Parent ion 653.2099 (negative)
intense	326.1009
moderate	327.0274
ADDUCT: [2M-H]-
NEUTRAL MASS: 327.1082
FORMULA: C16H16F3NO3
RDBE: 8
INSTRUMENT: Bruker timsTOF Pro 2
COLLISION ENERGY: 20 eV
CCS: 247.5
